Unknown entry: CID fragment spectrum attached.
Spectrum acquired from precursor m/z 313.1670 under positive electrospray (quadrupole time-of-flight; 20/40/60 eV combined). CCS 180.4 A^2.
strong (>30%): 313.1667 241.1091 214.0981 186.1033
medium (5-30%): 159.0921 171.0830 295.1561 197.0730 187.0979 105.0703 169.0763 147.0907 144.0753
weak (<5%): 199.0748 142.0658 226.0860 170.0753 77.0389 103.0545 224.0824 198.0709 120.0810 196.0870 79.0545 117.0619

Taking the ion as [M+H]+, the neutral mass is 313.1670 - 1.0073 = 312.1597 Da.
10 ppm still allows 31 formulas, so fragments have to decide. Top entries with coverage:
C8H22FN8O2P +3.2 ppm, 88%
C17H20N4O2 +3.5 ppm, 87%
C9H24N6O4S +5.6 ppm, 77%
C10H17FN10O +8.5 ppm, 88%
Parsimony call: C17H20N4O2 (+3.5 ppm, RDBE 10) beats C10H17FN10O, which covers the fragments equally but needs more heteroatom kinds.
The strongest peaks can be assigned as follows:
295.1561 C17H19N4O+, loss of water (H2O)
241.1091 C13H13N4O+, loss of C4H8O
105.0703 C8H9+, loss of C9H12N4O2
Final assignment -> 1-(3,5-dimethylphenyl)-5-(2-hydroxybutyl)-1H,4H,5H-pyrazolo[3,4-d]pyrimidin-4-one, C17H20N4O2, CCC(O)Cn1cnc2c(cnn2-c2cc(C)cc(C)c2)c1=O
